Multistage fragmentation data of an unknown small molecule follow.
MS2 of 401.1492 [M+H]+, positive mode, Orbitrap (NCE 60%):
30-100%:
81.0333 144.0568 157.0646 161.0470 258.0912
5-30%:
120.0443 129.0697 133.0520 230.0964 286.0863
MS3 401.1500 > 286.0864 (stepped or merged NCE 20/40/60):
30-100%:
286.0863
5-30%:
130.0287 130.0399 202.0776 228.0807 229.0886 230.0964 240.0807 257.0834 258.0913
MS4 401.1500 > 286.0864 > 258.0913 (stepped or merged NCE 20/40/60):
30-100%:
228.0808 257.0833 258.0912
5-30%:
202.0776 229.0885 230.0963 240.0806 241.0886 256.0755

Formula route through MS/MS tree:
C24H21N2O4+ -(C5H9NO2)-> C19H12NO2+ -(CO)-> C18H12NO+
{"formula": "C24H20N2O4", "smiles": "O=C(COc1ccc2ccccc2c1)Nc1ccccc1C(=O)NCc1ccco1"}
